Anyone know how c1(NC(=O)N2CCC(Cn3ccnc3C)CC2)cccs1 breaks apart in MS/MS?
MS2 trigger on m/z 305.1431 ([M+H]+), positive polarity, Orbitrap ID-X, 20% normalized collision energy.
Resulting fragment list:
(305.1428 100%) (98.0963 80%) (223.0899 27%) (83.0602 10%) (180.1495 8%)
